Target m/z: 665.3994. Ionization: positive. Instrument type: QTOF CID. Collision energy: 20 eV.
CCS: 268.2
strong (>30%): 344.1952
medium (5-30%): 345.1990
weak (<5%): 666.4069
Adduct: [2M+Na]+
Formula: C17H27N3O3
Fragments: 344.1952 C17H27N3NaO3+
